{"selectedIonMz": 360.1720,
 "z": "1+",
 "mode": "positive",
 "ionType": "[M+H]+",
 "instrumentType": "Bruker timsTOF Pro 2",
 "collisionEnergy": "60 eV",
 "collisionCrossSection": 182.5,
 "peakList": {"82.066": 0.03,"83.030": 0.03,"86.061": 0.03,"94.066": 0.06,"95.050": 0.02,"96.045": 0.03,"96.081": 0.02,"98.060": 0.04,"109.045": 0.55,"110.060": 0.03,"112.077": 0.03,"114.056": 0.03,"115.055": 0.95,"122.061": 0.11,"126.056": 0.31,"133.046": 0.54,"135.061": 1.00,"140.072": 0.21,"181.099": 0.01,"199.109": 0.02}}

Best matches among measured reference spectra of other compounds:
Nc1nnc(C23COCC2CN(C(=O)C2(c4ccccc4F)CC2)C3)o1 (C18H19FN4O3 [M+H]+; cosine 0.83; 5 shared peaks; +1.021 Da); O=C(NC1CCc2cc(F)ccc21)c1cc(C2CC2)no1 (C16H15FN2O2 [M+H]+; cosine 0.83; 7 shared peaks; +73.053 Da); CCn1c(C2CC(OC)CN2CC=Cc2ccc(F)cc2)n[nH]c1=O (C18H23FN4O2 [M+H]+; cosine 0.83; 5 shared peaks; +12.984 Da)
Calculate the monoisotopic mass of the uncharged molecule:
359.1645
From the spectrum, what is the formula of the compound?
C19H22FN3O3
Signature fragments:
109.045 = fluorobenzyl
Tentative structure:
CNC(=O)C1CC(=O)N(C2CN(C(=O)C3(c4ccc(F)cc4)CC3)C2)C1
